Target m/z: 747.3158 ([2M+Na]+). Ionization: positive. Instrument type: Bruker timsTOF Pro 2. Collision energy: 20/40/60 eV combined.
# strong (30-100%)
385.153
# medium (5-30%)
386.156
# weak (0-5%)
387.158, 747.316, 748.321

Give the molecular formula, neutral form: C22H22N2O3
